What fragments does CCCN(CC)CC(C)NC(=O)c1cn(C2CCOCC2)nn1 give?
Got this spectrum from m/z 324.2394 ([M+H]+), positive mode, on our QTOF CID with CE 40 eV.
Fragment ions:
strong (>30%): 125.072 128.144 237.136
medium (5-30%): 86.097 137.072 153.078 100.112 179.119 171.150 85.065
weak (<5%): 83.049 121.077 129.103 209.129 94.066 122.060
Collision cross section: 187.1
